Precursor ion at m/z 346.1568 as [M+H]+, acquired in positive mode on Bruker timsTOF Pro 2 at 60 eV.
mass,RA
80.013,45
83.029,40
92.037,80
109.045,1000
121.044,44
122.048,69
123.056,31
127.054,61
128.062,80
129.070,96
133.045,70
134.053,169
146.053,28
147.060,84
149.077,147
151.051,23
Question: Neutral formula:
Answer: C18H20FN3O3
Question: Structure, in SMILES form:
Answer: COCCn1nc(C(=O)N2CCCC2c2cccc(F)c2)ccc1=O
